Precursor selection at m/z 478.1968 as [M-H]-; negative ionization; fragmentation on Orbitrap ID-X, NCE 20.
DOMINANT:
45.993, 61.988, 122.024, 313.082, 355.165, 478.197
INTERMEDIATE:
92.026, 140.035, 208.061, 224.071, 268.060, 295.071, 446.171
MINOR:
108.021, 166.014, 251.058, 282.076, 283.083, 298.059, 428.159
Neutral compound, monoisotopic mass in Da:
479.2056
Annotated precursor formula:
C26H28N3O6-
What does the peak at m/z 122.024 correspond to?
C6H4NO2-
MolecularFormula:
C26H29N3O6
Calc. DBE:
14
In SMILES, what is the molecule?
COC(=O)C1=C(C)NC(C)=C(C(=O)OCCN(C)Cc2ccccc2)C1c1cccc([N+](=O)[O-])c1
Compound:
Nicardipine
